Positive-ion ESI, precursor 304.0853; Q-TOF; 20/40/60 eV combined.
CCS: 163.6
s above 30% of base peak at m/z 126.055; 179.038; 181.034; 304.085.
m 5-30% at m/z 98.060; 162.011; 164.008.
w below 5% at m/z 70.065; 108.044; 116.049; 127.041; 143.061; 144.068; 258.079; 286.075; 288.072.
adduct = [M+H]+
precursor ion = C15H15ClN3O2+
formula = C15H14ClN3O2
groups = amide, lactam, benzene ring, pyridine, aryl chloride
smiles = O=C1CC(C(=O)Nc2ccc3cccc(Cl)c3n2)CCN1
name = N-(8-chloroquinolin-2-yl)-2-oxopiperidine-4-carboxamide
